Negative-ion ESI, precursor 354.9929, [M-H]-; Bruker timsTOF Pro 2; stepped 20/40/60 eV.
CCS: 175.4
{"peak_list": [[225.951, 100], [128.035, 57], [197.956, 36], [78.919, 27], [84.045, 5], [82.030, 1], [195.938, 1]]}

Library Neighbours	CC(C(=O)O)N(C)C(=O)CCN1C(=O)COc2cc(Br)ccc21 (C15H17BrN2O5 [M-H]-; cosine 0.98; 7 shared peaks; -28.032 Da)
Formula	C13H13BrN2O5
Groups	carboxylic acid, amide, lactam, benzene ring, aryl bromide
Smiles	O=C(O)CNC(=O)CCN1C(=O)COc2cc(Br)ccc21
